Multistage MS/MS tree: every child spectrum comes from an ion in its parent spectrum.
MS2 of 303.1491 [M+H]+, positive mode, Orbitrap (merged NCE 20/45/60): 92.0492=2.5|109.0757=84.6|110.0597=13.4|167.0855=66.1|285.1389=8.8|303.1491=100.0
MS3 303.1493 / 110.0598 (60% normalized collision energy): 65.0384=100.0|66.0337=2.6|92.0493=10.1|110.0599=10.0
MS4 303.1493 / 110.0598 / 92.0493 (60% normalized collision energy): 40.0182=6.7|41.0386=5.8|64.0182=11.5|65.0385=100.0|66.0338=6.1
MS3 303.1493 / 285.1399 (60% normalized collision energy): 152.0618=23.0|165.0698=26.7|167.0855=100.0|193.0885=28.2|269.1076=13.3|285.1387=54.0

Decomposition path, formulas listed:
C20H19N2O+, minus H2O gives C20H17N2+
1. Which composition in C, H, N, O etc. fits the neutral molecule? C20H18N2O
2. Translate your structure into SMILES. c1(CC(=O)Nc2ccc(C)cn2)ccc(-c2ccccc2)cc1
